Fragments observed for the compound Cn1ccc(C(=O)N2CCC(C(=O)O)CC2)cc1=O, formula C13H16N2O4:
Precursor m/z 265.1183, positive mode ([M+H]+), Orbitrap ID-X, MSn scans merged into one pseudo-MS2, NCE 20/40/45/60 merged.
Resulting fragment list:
peakList = [(42.0338, 61, "C2H4N+"), (51.0229, 9, "C4H3+"), (53.0385, 18, "C4H5+"), (67.0177, 16, "C4H3O+"), (67.0415, 16, "C4H5N+"), (68.9970, 32, "C3HO2+"), (78.0337, 13, "C5H4N+"), (80.0493, 100, "C5H6N+"), (82.0649, 8, "C5H8N+"), (84.0444, 69, "C4H6NO+"), (96.0442, 10, "C5H6NO+"), (108.0442, 17, "C6H6NO+"), (110.0599, 69, "C6H8NO+"), (126.0548, 26, "C6H8NO2+"), (136.0390, 51, "C7H6NO2+"), (138.0548, 92, "C7H8NO2+"), (177.0657, 17, "C9H9N2O2+"), (265.1178, 68, "C13H17N2O4+")]
